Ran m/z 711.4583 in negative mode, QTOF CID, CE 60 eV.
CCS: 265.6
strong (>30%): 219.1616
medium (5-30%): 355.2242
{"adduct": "[2M-H]-", "neutral_mass": "356.2325", "formula": "C19H28N6O", "smiles": "n1(C)ncc(CC(=O)N2CC(c3nc(C(C)C)n[nH]3)C(C3CC3)C2)c1C"}
